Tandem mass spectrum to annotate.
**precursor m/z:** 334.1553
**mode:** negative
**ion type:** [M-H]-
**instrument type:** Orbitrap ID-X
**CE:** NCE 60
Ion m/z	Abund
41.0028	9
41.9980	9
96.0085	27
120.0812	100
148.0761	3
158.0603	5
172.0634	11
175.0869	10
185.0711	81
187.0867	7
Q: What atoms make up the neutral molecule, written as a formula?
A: C20H21N3O2
Q: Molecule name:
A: N-(3,4-DIMETHYLPHENYL)-2-[3-(4-METHYLPHENYL)-5-OXO-2,5-DIHYDRO-1H-PYRAZOL-1-YL]ACETAMIDE
Q: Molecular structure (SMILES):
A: Cc1ccc(-c2cc(=O)n(CC(=O)Nc3ccc(C)c(C)c3)[nH]2)cc1
